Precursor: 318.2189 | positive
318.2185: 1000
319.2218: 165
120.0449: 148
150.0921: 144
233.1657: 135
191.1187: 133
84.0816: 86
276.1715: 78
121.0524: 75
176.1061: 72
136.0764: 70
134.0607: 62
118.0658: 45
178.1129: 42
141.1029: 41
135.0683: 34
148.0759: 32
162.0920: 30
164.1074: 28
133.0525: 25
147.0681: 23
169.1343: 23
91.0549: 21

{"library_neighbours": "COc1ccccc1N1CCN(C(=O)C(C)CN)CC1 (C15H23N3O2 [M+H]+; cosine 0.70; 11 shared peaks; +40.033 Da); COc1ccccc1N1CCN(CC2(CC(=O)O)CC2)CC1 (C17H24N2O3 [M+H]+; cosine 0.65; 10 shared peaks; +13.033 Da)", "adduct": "[M+H]+", "neutral_mass": "317.2103", "formula": "C18H27N3O2", "fragments": "233.1657 C14H21N2O+; 150.0921 C9H12NO+; 120.0449 C7H6NO+", "smiles": "c1(N2CCC(C)N(CC(=O)NC3CC3)CC2)ccccc1OC", "instrument": "Bruker timsTOF Pro 2", "collision_energy": "stepped 20/40/60 eV"}
